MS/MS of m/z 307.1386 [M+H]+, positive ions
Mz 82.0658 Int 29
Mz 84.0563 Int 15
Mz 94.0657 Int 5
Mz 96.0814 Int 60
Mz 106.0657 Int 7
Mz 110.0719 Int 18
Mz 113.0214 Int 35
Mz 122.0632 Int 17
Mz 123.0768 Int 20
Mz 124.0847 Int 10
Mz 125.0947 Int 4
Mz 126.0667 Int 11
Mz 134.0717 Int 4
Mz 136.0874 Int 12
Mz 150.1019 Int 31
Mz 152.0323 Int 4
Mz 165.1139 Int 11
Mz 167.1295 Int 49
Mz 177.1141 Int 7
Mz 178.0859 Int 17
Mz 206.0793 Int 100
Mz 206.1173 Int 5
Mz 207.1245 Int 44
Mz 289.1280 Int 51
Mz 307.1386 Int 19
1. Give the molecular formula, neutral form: C12H17F3N4O2
2. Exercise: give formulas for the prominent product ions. 289.1280 C12H16F3N4O+, 206.0793 C9H11F3NO+, 96.0814 C6H10N+
3. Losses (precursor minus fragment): H2O (water) to 289.1280
4. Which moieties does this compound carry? amide, piperidine, trifluoromethyl
5. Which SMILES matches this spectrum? Cn1cnnc1C1CCN(C(=O)COCC(F)(F)F)CC1
6. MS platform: Bruker timsTOF Pro 2
7. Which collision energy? 40 eV
8. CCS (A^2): 160.3
